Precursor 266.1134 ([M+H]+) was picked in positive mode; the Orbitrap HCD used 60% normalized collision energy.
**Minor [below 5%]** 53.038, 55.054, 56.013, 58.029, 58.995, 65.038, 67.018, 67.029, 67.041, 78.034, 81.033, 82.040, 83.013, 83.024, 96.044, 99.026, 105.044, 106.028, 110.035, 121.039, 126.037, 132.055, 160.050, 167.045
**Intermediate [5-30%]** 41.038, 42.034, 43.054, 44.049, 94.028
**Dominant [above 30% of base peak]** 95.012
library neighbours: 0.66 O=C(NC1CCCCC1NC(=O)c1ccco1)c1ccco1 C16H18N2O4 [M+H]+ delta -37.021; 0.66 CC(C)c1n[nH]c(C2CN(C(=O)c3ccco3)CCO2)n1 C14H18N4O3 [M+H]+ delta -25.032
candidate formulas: C10H17F2N3OS (+0.3 ppm), C12H15N3O4 (-0.5 ppm), C12H21ClFNS (-2.3 ppm); 7 CHNOPSFCl formulas within 5 ppm
formula: C12H15N3O4
smiles: CCCOCC(=O)NCc1noc(-c2ccco2)n1
